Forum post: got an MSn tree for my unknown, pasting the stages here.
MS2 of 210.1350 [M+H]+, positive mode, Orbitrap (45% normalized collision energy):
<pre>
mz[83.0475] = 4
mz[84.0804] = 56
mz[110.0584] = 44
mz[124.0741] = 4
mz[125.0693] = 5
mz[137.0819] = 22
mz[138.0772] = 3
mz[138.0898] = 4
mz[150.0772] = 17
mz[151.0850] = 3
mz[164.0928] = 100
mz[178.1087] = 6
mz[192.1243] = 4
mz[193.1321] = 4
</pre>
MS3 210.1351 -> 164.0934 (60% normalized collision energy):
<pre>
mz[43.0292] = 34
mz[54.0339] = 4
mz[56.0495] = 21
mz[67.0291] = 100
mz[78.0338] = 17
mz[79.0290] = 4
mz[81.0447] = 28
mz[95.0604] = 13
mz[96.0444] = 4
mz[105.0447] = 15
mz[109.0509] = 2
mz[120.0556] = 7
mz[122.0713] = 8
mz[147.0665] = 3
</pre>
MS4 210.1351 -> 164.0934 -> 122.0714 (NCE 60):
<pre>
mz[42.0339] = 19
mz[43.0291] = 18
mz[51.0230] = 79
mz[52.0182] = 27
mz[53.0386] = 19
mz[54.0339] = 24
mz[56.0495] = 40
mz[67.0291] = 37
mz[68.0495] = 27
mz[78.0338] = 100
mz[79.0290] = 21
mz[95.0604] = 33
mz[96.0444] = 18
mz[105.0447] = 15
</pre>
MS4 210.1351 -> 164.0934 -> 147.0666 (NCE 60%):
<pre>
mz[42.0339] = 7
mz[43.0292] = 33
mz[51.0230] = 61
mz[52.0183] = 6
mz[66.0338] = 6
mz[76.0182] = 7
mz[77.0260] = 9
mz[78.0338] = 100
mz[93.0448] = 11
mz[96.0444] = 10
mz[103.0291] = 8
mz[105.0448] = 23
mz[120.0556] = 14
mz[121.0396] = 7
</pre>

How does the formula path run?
C9H16N5O+ -(C2H6O)-> C7H10N5+ -(CH2N2)-> C6H8N3+
C9H16N5O+ -(C2H6O)-> C7H10N5+ -(H3N)-> C7H7N4+
Molecular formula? C9H15N5O. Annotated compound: minoxidil. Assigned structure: N=c1nc(N2CCCCC2)cc(N)n1O.
